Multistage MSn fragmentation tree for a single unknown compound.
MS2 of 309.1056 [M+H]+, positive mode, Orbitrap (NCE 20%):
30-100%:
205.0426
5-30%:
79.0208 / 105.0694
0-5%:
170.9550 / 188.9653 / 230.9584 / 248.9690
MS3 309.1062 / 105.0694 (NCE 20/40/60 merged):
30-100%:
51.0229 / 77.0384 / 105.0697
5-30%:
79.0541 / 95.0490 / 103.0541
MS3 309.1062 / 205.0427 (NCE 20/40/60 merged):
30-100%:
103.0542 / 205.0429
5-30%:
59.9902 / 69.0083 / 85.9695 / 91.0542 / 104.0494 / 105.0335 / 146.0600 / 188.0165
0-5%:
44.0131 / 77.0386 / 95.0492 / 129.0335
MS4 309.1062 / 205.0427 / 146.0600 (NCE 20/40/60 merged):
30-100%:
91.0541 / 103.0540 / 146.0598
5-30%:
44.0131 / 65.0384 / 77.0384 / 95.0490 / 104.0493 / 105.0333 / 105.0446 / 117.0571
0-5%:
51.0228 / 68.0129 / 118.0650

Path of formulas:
C18H17N2OS+, minus C10H8N2OS gives C8H9+
C18H17N2OS+, minus C8H8 gives C10H9N2OS+, minus CHNS gives C9H8NO+
{"formula": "C18H16N2OS", "smiles": "CC(Sc1nc(=O)cc(-c2ccccc2)[nH]1)c1ccccc1"}
